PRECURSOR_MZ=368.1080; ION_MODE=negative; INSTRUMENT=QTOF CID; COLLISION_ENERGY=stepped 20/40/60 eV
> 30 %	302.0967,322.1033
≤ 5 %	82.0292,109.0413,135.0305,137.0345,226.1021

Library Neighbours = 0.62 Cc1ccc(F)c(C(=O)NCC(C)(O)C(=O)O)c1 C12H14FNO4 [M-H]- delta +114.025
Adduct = [M+HCOO]-
Neutral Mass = 323.1104
Candidate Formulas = C15H18FN3O2S (-1.8 ppm), C11H14FN9S (+6.5 ppm), C12H19ClF5NO (+7.0 ppm), C10H15F6N3O2 (+9.1 ppm); 54 CHNOPSFCl formulas within 10 ppm
Formula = C15H18FN3O2S
Fragments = 322.1033 C15H17FN3O2S-, 302.0967 C15H16N3O2S-
Groups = amide, tertiary amine, pyrrolidine, thiophene
Smiles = O=C(Cc1ccon1)NCC1CC(F)CN1Cc1cccs1
